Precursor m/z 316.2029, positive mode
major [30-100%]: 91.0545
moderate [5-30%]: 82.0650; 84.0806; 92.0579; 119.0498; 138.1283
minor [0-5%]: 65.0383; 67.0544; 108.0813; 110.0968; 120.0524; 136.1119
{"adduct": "[M+H]+", "formula": "C18H25N3O2", "precursor_ion": "C18H26N3O2+", "fragments": "119.0498 C8H7O+; 91.0545 C7H7+; 82.0650 C5H8N+", "groups": "tertiary amine; urea; benzene ring; piperidine", "smiles": "C=C(C)CN1CCC(NC(=O)NC2COc3ccccc32)CC1", "name": "3-(2,3-dihydro-1-benzofuran-3-yl)-1-[1-(2-methylprop-2-en-1-yl)piperidin-4-yl]urea", "instrument": "Bruker timsTOF Pro 2", "collision_energy": "60 eV", "ccs": "175.5"}
